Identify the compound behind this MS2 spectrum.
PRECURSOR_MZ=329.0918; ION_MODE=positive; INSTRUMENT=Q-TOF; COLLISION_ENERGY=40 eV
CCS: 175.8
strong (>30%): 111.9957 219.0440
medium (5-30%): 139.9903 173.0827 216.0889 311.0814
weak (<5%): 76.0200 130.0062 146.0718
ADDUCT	[M+H]+
FORMULA	C15H13ClN6O
SMILES	Cc1ccc(-n2nc(C)cc2NC(=O)c2ccc(Cl)cn2)nn1
